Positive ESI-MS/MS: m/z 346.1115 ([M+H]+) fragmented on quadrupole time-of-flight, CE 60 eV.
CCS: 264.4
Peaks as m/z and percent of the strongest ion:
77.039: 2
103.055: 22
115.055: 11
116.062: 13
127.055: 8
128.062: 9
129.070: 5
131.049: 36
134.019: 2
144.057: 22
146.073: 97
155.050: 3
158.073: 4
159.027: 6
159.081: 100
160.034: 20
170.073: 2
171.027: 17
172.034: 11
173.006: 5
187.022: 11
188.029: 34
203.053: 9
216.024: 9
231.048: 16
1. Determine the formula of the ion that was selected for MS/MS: C18H20NO4S+
2. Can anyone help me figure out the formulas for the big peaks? 231.048 C13H11O2S+, 188.029 C11H8OS+, 172.034 C11H8S+, 171.027 C11H7S+, 160.034 C10H8S+
3. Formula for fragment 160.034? C10H8S+
4. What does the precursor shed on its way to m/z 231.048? C5H9NO2
5. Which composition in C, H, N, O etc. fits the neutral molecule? C18H19NO4S
6. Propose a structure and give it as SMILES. COc1ccc(-c2cc(C(=O)N3CCCC3C(=O)O)sc2C)cc1
